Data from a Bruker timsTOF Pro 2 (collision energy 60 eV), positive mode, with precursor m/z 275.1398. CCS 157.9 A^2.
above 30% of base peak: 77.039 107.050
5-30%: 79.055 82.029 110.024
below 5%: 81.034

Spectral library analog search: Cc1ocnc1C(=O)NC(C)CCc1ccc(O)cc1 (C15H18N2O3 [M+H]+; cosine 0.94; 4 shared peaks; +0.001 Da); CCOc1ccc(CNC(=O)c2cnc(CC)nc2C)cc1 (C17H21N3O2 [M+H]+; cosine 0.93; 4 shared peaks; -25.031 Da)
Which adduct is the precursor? [M+H]+
Provide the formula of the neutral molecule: C15H18N2O3
Annotate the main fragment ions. 110.024 C5H4NO2+, 107.050 C7H7O+, 82.029 C4H4NO+, 79.055 C6H7+, 77.039 C6H5+
Total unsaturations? 8
Write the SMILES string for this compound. CC(CCc1ccc(O)cc1)NC(=O)Cc1ccon1
